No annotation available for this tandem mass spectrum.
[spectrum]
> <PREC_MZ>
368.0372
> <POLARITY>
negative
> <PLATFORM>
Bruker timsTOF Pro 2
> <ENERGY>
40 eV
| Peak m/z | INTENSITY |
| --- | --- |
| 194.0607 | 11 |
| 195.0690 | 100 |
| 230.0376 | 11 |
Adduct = [M-H]-
Formula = C16H16ClNO5S
Smiles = COC(=O)COc1ccc(S(=O)(=O)Nc2ccc(C)cc2Cl)cc1
